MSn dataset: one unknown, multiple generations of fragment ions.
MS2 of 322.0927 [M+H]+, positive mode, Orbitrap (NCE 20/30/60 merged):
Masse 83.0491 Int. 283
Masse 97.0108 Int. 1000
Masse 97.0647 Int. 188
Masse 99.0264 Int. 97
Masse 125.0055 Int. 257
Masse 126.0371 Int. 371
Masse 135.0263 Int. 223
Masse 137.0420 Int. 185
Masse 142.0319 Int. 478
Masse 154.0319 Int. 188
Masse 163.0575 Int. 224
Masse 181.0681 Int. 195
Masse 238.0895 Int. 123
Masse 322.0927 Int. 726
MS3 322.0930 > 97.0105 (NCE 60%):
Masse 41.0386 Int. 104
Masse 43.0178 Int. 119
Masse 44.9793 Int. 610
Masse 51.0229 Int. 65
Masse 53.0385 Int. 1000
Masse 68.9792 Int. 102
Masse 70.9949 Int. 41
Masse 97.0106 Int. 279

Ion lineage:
C16H20NO2S2+ -(C11H15NO2S)-> C5H5S+
- Elemental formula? C16H19NO2S2
- Structure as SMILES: O=C(Cc1cccs1)NCC1(c2cccs2)CCOCC1
